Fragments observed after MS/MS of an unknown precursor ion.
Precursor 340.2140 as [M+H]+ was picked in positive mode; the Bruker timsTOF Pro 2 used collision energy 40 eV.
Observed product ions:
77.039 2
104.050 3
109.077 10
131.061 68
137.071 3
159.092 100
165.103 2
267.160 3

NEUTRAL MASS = 339.2059
PRECURSOR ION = C19H26N5O+
FRAGMENTS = 159.092 C10H11N2+, 131.061 C8H7N2+, 109.077 C6H9N2+
FORMULA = C19H25N5O
RDBE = 10
GROUPS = secondary amine, benzene ring, pyrazole
SMILES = N(Cc1nn(CC)c2ccccc12)C1CCOC1c1cnn(C)c1C
